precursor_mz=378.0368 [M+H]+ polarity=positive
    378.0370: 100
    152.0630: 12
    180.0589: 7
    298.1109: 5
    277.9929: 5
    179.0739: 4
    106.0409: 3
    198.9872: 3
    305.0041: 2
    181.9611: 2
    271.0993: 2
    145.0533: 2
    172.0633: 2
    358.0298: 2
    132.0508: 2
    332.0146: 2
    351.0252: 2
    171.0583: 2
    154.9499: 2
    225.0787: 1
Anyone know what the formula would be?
C15H13BrFN5O
Losses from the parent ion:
BrH (hydrogen bromide) to 298.1109
SMILES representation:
FCCn1cc(Nc2cc(Oc3ccccc3Br)ncn2)cn1
Which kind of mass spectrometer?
Bruker timsTOF Pro 2
Collision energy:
stepped 20/40/60 eV
Collision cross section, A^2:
171.5
